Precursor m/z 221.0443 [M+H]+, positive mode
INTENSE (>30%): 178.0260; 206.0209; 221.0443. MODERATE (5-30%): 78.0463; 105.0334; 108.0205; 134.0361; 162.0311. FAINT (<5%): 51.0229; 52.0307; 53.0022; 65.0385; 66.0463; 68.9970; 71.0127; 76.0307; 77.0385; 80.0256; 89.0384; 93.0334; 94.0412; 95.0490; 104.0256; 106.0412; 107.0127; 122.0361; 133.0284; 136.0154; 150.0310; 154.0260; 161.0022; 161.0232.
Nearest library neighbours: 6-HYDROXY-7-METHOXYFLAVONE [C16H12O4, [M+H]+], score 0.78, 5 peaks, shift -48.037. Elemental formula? C11H8O5. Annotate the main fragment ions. 206.0209 C10H6O5+; 178.0260 C9H6O4+; 162.0311 C9H6O3+; 161.0232 C9H5O3+; 134.0361 C8H6O2+. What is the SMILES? COc1cccc2oc(C(=O)O)cc(=O)c12. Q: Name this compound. 5-METHOXY-4-OXO-4H-CHROMENE-2-CARBOXYLIC ACID. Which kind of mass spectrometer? Orbitrap ID-X, MSn scans merged into one pseudo-MS2. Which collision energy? stepped or merged NCE 20/40/45/60.
